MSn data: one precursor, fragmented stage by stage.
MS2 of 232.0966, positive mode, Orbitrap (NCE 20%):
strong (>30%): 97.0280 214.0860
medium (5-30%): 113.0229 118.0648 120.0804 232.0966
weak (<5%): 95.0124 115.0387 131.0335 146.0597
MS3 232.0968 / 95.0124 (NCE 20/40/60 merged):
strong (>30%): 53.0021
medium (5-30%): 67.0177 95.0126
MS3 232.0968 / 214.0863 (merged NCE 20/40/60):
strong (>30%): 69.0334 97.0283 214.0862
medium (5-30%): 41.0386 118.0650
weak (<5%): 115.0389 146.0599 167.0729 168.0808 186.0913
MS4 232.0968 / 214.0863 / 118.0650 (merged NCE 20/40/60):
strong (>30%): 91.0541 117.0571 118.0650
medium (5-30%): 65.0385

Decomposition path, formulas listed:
C13H14NO3+, minus C8H11NO gives C5H3O2+
C13H14NO3+, minus H2O gives C13H12NO2+, minus C5H4O2 gives C8H8N+
How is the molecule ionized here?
[M+H]+
Write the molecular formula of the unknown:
C13H13NO3
Assigned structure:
O=C(O)C1(C(=O)N2Cc3ccccc3C2)CC1
